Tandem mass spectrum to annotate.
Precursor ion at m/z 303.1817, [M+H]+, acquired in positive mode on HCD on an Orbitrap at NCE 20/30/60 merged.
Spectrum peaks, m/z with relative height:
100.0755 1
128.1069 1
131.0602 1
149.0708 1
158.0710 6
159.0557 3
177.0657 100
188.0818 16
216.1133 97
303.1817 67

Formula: C16H22N4O2
Smiles: Cc1ccn2cc(C(=O)NCCCN3CCOCC3)nc2c1
